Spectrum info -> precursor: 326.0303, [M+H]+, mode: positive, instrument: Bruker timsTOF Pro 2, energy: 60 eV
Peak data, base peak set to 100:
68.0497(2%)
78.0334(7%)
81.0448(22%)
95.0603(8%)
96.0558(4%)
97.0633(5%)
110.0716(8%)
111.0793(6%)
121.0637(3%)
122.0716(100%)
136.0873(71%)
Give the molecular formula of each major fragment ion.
136.0873 C7H10N3+; 122.0716 C6H8N3+; 110.0716 C5H8N3+; 96.0558 C4H6N3+; 81.0448 C4H5N2+
m/z 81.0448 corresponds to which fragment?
C4H5N2+
What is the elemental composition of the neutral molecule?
C13H13BrFN3O
RDBE:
8
Substructure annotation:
benzene ring; aryl fluoride; aryl bromide
Deduced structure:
c1(Br)cc(F)cc(OCc2nnc(C3CC3)n2C)c1
